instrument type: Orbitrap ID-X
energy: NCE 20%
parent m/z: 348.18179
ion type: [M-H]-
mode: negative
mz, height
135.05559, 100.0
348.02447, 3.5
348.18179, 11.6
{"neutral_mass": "349.1903", "candidate_formulas": "C19H27NO5 (+0.4 ppm), C9H25F2N7O5 (+1.6 ppm), C20H23N5O (-3.4 ppm); 16 CHNOPSFCl formulas within 5 ppm", "formula": "C20H23N5O", "smiles": "c1ccc2[nH]c(N3CCC(COc4ccc(C5CC5)nn4)CC3)nc2c1"}
